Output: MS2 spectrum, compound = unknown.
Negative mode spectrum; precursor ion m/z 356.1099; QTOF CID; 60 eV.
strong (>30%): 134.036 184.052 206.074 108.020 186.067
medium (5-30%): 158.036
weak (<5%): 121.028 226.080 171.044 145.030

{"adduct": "[M-H]-", "precursor_ion": "C15H17ClF2N5O-", "fragments": "206.074 C10H9FN3O-, 134.036 C6H4N3O-, 108.020 C4H2N3O-", "formula": "C15H18ClF2N5O", "groups": "amide; pyrazole; aryl chloride", "smiles": "Cc1c(Cl)c(C(=O)Nc2cc(C3CCC(F)(F)CC3)n[nH]2)nn1C"}
